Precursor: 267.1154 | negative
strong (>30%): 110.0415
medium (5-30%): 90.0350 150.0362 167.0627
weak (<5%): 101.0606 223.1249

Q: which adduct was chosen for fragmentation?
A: [M-H]-
Q: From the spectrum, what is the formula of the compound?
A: C13H17FN2O3
Q: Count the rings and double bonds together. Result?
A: 6
Q: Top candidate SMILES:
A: CCCC(NCC(=O)Nc1cccc(F)c1)C(=O)O
Q: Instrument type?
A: Bruker timsTOF Pro 2
Q: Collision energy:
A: 40 eV
Q: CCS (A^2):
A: 161.2
